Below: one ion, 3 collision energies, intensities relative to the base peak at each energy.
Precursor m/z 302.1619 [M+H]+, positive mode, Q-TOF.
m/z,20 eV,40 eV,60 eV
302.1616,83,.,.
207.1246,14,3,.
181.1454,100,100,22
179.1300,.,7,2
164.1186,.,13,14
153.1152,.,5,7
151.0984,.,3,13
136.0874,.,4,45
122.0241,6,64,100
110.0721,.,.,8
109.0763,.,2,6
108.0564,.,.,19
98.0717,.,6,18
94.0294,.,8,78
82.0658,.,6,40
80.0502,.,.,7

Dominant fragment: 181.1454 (C9H17N4+) at low energy, 122.0241 (C6H4NO2+) at high energy.
fragments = 207.1246 C10H15N4O+, 181.1454 C9H17N4+, 164.1186 C9H14N3+, 151.0984 C7H11N4+, 136.0874 C7H10N3+, 122.0241 C6H4NO2+, 108.0564 C5H6N3+, 98.0717 C4H8N3+
formula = C15H19N5O2
smiles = CCn1cnnc1C1CCN(C(=O)c2ccc(O)nc2)CC1
name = 5-[4-(4-ethyl-4H-1,2,4-triazol-3-yl)piperidine-1-carbonyl]pyridin-2-ol
